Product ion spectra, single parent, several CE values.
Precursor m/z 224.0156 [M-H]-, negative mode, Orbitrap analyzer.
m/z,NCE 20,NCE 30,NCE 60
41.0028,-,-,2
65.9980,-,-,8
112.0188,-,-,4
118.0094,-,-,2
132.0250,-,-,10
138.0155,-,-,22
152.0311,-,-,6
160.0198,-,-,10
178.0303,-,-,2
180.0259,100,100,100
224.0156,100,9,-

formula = C10H5F2NO3
smiles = c1[nH]c2cc(F)c(F)cc2c(=O)c1C(=O)O
